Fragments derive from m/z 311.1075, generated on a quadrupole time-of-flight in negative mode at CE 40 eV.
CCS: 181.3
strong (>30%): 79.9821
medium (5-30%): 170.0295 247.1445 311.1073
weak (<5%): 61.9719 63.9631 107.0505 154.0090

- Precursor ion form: [M-H]-
- What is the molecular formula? C14H20N2O4S
- What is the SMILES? Cc1ccc(S(N)(=O)=O)c(C(=O)NC2CCCOCC2)c1
- What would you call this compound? 5-methyl-N-(oxepan-4-yl)-2-sulfamoylbenzamide
